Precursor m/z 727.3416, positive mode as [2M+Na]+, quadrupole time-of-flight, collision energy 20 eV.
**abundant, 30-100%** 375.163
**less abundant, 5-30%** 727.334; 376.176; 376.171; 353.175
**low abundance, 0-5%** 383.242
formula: C17H20N8O
